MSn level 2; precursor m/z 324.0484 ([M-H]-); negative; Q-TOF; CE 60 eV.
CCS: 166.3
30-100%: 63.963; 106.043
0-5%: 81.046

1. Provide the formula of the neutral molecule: C13H15N3O3S2
2. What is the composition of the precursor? C13H14N3O3S2-
3. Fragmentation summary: 63.963 O2S-
4. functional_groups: sulfone; methoxy; benzene ring
5. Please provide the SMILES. C=CCNc1nnc(S(=O)(=O)Cc2cccc(OC)c2)s1
